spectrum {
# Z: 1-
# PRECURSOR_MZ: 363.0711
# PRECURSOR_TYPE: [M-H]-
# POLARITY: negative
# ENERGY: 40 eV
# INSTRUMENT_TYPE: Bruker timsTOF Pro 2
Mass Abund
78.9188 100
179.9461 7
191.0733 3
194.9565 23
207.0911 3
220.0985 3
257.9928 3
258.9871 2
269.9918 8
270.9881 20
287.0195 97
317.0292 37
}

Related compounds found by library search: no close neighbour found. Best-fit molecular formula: C17H21BrN2O2. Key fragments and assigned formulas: 317.0292 C15H14BrN2O-; 287.0195 C14H12BrN2-; 78.9188 Br-. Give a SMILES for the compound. CCOC1CC(Nc2ccc(Br)cc2C#N)C12CCOCC2.
